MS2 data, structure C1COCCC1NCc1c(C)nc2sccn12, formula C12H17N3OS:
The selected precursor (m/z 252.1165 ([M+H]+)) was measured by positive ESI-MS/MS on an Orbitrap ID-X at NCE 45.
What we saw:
#1 70.0647 [84]
#2 95.0599 [27]
#3 139.0320 [999]
#4 151.0320 [144]
#5 252.1161 [39]
